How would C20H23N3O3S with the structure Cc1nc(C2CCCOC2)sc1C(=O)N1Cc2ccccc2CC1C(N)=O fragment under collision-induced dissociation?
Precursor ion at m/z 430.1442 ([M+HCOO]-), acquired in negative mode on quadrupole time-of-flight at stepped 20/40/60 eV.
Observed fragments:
mz | norm. int. | annotation
384.1380 | 9 | C20H22N3O3S-
201.0668 | 100 | C11H9N2O2-
182.0645 | 25 | C9H12NOS-
158.0606 | 3 | 
70.9959 | 9 | 
CCS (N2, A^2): 201.2
